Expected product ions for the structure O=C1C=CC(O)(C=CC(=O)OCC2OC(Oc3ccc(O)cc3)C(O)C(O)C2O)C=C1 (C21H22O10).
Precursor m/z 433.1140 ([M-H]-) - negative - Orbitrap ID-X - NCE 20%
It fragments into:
peak_mz	Rel. Int. (%)
44.9981	5
68.9981	4
87.0087	6
108.0220	2
109.0295	25
111.0088	6
151.0401	11
161.0244	40
179.0348	100
213.0399	3
221.0449	3
251.0551	3
323.0751	41
433.1115	26
